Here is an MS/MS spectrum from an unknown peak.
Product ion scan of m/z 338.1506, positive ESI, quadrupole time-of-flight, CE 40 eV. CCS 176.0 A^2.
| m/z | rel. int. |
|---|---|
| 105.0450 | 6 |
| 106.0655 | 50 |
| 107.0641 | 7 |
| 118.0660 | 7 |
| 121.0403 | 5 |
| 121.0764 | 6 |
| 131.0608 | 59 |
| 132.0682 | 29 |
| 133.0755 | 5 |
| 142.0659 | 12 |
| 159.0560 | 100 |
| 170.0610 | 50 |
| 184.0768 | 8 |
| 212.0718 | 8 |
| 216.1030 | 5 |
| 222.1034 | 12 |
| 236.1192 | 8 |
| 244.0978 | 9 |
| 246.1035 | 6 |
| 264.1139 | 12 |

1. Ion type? [M+H]+
2. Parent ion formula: C19H20N3O3+
3. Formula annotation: C19H19N3O3
4. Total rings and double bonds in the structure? 12
5. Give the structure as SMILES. COC(=O)CCc1ccc(NCc2cc(=O)n3ccccc3n2)cc1
